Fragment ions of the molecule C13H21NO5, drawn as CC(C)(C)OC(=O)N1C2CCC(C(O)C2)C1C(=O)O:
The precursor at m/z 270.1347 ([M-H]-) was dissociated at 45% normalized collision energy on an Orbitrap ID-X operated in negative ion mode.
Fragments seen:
153.055 6 C8H9O3-
170.081 100 C8H12NO3-
196.060 17 C9H10NO4-
270.134 13 C13H20NO5-
